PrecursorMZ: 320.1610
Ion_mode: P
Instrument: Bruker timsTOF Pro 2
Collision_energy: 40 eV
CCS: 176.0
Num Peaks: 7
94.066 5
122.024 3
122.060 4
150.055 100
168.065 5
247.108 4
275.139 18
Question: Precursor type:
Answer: [M+H]+
Question: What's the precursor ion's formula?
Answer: C16H22N3O4+
Question: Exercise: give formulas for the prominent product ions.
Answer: 275.139 C15H19N2O3+, 247.108 C13H15N2O3+, 168.065 C8H10NO3+, 150.055 C8H8NO2+, 122.060 C7H8NO+, 122.024 C6H4NO2+, 94.066 C6H8N+
Question: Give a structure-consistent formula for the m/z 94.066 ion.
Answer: C6H8N+
Question: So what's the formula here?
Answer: C16H21N3O4
Question: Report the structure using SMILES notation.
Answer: NC(=O)C12CCOCC1CN(C(=O)c1coc(C3CCC3)n1)C2
